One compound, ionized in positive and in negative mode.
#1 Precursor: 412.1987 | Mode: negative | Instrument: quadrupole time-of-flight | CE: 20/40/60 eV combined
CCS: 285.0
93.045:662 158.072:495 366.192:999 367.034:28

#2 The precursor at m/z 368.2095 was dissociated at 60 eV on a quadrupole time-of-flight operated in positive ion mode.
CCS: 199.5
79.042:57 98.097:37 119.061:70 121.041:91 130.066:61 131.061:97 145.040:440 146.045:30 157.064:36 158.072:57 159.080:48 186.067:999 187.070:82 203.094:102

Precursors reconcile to 367.2005 from 412.1987 as [M+HCOO]-, 367.2022 from 368.2095 as [M+H]+.
Formula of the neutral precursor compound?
C20H25N5O2
Main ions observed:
from the [M+H]+ precursor, 203.094 C10H11N4O+, 186.067 C10H8N3O+, 145.040 C8H5N2O+, 121.041 C6H5N2O+, 119.061 C7H7N2+
SMILES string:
Cc1c(C(=O)NC2CCN(C(=O)C3CC3)CC2C)cnn1-c1ccncc1
